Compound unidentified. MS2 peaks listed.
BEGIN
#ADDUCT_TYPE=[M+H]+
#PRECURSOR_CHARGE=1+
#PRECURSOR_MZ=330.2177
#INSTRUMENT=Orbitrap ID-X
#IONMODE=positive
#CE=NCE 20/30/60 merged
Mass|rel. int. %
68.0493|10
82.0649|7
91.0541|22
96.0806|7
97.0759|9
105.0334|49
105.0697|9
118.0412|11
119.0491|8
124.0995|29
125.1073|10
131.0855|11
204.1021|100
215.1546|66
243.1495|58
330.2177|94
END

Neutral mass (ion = [M+H]+): 330.2177 - 1.0073 = 329.2104 Da.
Candidate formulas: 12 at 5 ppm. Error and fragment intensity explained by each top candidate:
C10H29FN7O2P 0.0 ppm, 62%
C19H27N3O2 +0.3 ppm, 100%
C12H24FN9O +5.0 ppm, 59%
The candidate C19H27N3O2 wins on explained fragment intensity; error +0.3 ppm, RDBE 8.
Annotated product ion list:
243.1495 C15H19N2O+, loss of morpholine (C4H9NO)
215.1546 C14H19N2+, loss of C5H9NO2
204.1021 C12H14NO2+, loss of C7H14N2
124.0995 C7H12N2+, loss of C12H16NO2
105.0334 C7H5O+, loss of C12H23N3O; benzoyl
Here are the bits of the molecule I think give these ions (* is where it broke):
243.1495 *Cc1ccc(C(=O)N2CCN(C3CC3)CC2)cc1
204.1021 *C(=O)c1ccc(CN2CCOCC2)cc1
124.0995 *N1CCN(C2CC2)CC1
105.0334 *C(=O)c1ccc(*)cc1
Identification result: Bavisant (C19H27N3O2) with SMILES O=C(c1ccc(CN2CCOCC2)cc1)N1CCN(C2CC2)CC1.
Chemotaxonomic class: Benzoic acids and derivatives
